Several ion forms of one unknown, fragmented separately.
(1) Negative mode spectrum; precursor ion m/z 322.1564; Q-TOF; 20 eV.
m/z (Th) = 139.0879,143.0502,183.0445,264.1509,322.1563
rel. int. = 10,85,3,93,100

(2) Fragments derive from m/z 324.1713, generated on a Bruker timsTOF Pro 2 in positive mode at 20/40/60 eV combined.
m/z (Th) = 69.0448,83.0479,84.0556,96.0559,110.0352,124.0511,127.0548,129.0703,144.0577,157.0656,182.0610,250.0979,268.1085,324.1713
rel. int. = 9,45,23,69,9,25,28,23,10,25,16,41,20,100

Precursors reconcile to 323.1637 from 322.1564 as [M-H]-; 323.1640 from 324.1713 as [M+H]+.
1. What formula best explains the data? C19H21N3O2
2. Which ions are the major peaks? from the [M+H]+ precursor, 250.0979 C15H12N3O+, 157.0656 C11H9O+, 127.0548 C10H7+, 124.0511 C5H6N3O+, 96.0559 C4H6N3+
3. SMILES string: CC(C)Cn1nccc1NC(=O)COc1ccc2ccccc2c1
